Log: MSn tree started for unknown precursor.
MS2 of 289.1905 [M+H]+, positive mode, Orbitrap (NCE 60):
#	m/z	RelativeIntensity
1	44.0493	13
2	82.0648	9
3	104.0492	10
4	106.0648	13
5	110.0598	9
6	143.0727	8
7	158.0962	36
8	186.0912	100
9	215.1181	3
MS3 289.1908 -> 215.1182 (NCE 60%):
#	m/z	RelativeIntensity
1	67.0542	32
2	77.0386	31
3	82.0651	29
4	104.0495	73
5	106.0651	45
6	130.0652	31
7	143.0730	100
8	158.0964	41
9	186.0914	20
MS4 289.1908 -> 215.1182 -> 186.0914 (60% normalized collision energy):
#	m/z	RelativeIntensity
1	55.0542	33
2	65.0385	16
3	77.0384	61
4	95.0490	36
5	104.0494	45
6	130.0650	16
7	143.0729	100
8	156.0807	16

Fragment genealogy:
C17H25N2O2+ -(C4H10O)-> C13H15N2O+ -(CH3N)-> C12H12NO+
{"formula": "C17H24N2O2", "smiles": "CC(C)(C)OC(=O)C12CNCC1CN(c1ccccc1)C2"}
